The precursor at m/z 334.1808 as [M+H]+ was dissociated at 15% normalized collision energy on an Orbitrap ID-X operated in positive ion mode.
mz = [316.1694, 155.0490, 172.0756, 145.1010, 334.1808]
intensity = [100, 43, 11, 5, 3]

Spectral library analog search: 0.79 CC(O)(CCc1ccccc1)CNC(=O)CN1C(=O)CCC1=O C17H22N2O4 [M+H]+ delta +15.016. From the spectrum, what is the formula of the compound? C22H23NO2. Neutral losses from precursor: H2O (water) to 316.1694. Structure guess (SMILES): CC(O)(CCc1ccccc1)CNC(=O)c1cccc2ccccc12.
